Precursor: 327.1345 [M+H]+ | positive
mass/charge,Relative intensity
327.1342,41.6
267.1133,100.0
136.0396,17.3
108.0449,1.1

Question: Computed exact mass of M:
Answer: 326.1267
Question: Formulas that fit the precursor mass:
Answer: C11H24ClN4O3P (-0.7 ppm), C18H18N2O4 (+1.7 ppm), C13H19ClN6O2 (+4.4 ppm), C14H14N8O2 (+10.0 ppm); 54 CHNOPSFCl formulas within 10 ppm
Question: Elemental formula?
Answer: C18H18N2O4
Question: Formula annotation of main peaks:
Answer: 267.1133 C16H15N2O2+; 136.0396 C7H6NO2+
Question: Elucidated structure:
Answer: COC(=O)C1c2ccccc2CCN1C(=O)c1ccn(C)c(=O)c1
Question: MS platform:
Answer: Bruker timsTOF Pro 2
Question: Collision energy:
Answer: 20 eV
Question: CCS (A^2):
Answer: 180.7
